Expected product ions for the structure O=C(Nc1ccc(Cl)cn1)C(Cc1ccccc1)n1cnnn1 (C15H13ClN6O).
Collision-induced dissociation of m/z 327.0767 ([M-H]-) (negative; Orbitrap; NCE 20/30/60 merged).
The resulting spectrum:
**Intense [> 30 %]** 69.0201 [CHN4-]
**Moderate [5–30 %]** 327.0758 [C15H12ClN6O-] / 257.0478 / 208.0147 / 127.0061 [C5H4ClN2-]
**Faint [≤ 5 %]** 299.0697 / 129.0326 / 42.0093 / 41.0140
